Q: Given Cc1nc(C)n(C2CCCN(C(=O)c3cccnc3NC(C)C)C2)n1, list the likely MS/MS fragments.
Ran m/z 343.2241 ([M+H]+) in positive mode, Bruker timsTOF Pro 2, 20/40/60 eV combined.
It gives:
mz, abundance, ion
84.081, 4, C5H10N+
93.045, 10, C5H5N2+
104.050, 3, C7H6N+
121.040, 22, C6H5N2O+
123.056, 5, C6H7N2O+
144.069, 2, C9H8N2+
145.077, 99, C9H9N2+
163.088, 100, C9H11N2O+
181.146, 3, C9H17N4+
204.114, 4, C11H14N3O+
207.125, 2, C10H15N4O+
246.161, 12, C14H20N3O+
301.178, 7, C15H21N6O+
343.225, 75, C18H27N6O+
Ion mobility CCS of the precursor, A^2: 183.4
